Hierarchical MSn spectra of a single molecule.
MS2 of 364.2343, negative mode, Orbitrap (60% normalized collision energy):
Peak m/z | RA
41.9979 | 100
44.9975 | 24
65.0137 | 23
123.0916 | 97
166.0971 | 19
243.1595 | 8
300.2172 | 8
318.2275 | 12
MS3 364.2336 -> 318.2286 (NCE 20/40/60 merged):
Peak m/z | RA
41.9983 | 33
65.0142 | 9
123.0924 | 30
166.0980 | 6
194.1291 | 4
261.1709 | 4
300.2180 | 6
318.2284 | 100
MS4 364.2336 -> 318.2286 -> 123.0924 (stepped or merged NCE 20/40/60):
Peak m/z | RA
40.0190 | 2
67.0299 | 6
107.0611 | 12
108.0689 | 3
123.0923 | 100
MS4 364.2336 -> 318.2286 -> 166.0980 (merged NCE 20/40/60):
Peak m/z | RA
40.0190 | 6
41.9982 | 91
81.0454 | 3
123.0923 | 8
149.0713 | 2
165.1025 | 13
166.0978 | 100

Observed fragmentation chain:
C18H30N5O3- -(CH2O2)-> C17H28N5O- -(C10H17N3O)-> C7H11N2-
C18H30N5O3- -(CH2O2)-> C17H28N5O- -(C9H16N2)-> C8H12N3O-
1. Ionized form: [M+HCOO]-
2. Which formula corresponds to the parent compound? C17H29N5O
3. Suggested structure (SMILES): CC1(C)CC(=NNC(=O)c2cc(C(C)(C)C)[nH]n2)CC(C)(C)N1
